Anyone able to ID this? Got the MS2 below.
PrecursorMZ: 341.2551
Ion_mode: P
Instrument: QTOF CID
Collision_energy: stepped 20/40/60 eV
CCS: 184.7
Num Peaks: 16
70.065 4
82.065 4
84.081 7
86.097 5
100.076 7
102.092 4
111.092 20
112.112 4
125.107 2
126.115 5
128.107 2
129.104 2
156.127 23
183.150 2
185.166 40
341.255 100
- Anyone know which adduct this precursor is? [M+H]+
- Provide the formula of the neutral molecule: C17H32N4O3
- Predicted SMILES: CCC1CN(CC(=O)NC2CCCCNC2=O)CCN1CC(C)O
